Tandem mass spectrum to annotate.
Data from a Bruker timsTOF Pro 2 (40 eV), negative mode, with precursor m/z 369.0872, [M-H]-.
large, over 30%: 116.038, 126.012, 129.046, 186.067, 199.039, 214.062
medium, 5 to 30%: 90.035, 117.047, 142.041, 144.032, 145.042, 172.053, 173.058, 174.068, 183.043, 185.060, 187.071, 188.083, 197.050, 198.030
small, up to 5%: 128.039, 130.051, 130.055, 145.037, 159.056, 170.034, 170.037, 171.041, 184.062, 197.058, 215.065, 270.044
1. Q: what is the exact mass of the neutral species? 370.0945
2. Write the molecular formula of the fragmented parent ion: C17H14ClN6O2-
3. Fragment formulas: 197.050 C9H10ClN2O-; 126.012 C6H5ClN-; 90.035 C6H4N-
4. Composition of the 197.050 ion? C9H10ClN2O-
5. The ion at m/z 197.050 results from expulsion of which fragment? C8H4N4O
6. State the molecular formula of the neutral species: C17H15ClN6O2
7. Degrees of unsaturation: 13
8. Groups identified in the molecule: amide; benzene ring; aryl chloride
9. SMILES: CN(CC(=O)Nc1ccccc1Cl)C(=O)c1cccc(-n2cnnn2)c1
